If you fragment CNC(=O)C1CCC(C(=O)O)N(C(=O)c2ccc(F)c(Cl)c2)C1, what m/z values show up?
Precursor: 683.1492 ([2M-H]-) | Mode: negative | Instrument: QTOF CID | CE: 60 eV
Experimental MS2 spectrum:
high (30-100%)	112.0764 [C6H10NO-] 171.9972 [C7H4ClFNO-] 297.0813 [C14H15ClFN2O2-]
mid (5-30%)	128.9912 [C6H3ClF-] 240.0599 [C12H12ClFNO-] 261.1044 [C14H14FN2O2-] 295.0658 [C14H13ClFN2O2-]
